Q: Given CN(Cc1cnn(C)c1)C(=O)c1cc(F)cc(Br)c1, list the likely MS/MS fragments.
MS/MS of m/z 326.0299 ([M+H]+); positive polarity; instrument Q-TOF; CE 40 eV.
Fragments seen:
213.9678 [2]
200.9360 [62]
172.9403 [11]
95.0609 [100]
Collision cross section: 173.7
